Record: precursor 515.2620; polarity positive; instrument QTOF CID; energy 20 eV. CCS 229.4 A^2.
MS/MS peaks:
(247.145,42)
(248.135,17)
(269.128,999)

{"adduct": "[2M+Na]+", "formula": "C14H18N2O2"}
